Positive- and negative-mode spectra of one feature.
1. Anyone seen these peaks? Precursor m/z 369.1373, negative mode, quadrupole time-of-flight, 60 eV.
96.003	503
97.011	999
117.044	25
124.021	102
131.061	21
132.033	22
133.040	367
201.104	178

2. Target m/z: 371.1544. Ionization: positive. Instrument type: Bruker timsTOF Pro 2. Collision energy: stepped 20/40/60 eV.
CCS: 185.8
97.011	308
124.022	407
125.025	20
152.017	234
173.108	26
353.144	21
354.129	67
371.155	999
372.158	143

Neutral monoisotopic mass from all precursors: 370.1446 from 369.1373 as [M-H]-; 370.1471 from 371.1544 as [M+H]+.
Formula: C19H22N4O2S
Fragments: from the [M-H]- precursor, 201.104 C12H13N2O-; 133.040 C7H5N2O-; 124.021 C6H6NS-; 96.003 C5H4S-
Smiles: NC(=O)C1CCN(c2ccccc2NC(=O)c2scnc2C2CC2)CC1
